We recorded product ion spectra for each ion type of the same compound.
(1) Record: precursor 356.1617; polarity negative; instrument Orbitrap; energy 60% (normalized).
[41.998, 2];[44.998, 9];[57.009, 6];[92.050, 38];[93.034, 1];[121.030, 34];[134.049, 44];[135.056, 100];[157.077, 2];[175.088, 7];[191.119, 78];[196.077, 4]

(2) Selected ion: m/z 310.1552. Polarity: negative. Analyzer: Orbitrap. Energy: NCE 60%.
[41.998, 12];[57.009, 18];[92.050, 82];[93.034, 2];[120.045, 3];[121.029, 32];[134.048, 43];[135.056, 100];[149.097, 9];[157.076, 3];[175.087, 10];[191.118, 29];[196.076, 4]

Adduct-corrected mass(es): 311.1635 from 356.1617 as [M+HCOO]-, 311.1625 from 310.1552 as [M-H]-.
FORMULA	C18H21N3O2
FRAGMENTS	from the [M-H]- precursor, 191.118 C11H15N2O-, 135.056 C7H7N2O-, 134.048 C7H6N2O-, 92.050 C6H6N-, 57.009 CHN2O-
SMILES	CC(C)(C)N(NC(=O)Nc1ccccc1)C(=O)c1ccccc1
